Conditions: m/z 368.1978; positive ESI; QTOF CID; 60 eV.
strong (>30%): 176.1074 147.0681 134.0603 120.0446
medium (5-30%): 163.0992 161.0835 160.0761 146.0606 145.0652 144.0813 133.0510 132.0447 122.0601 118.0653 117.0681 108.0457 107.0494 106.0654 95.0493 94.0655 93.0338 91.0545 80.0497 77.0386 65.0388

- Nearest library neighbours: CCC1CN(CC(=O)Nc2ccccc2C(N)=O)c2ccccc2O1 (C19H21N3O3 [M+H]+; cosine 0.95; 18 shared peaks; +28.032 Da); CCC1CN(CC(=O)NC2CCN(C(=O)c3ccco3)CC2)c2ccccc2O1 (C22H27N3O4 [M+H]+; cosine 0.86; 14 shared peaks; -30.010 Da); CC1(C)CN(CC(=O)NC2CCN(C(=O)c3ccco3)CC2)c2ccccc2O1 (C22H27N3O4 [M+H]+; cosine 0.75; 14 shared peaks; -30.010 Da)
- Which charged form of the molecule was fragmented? [M+H]+
- Formula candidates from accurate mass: C16H28F3N3OS (0.0 ppm), C12H27FN7O3P (+2.2 ppm), C21H25N3O3 (+2.5 ppm), C12H30N7O2PS (-3.8 ppm), C14H22FN9O2 (+6.7 ppm); 47 CHNOPSFCl formulas within 10 ppm
- So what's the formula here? C21H25N3O3
- Structure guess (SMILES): C1C(CC)Oc2ccccc2N1CC(=O)Nc1cccc(C(=O)N(C)C)c1
